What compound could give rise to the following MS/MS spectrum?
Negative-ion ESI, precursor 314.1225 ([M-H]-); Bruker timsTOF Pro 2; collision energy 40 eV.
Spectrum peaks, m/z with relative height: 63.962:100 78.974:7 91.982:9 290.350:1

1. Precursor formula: C18H20NO2S-
2. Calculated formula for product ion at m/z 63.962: O2S-
3. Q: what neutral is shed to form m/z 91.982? C17H18
4. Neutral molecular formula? C18H21NO2S
5. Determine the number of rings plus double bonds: 9
6. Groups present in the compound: sulfonamide; benzene ring
7. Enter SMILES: O=S(=O)(Cc1ccccc1)NCC1(Cc2ccccc2)CC1
8. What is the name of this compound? N-[(1-benzylcyclopropyl)methyl]-1-phenylmethanesulfonamide
